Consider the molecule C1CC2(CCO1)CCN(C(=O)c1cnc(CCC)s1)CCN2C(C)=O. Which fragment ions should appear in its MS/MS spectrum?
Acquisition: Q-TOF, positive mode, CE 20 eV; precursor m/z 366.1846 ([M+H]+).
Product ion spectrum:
Abundant at m/z 256.1118 [C11H18N3O2S+],366.1849 [C18H28N3O3S+].
Less abundant at m/z 268.1117 [C12H18N3O2S+],195.1497 [C11H19N2O+],324.1733 [C16H26N3O2S+],97.0763 [C5H9N2+],258.1096,85.0759 [C4H9N2+].
